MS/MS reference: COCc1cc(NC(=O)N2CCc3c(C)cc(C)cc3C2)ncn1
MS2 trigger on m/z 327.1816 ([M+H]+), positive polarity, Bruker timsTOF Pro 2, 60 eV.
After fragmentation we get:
(105.071, 63) [C8H9+] (107.025, 100) [C5H3N2O+] (128.063, 48) [C10H8+] (130.078, 79) [C10H10+] (145.098, 54) (155.073, 47) [C11H9N+] (170.097, 51) [C12H12N+] (173.084, 66) [C9H9N4+]
Ion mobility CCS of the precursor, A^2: 187.5
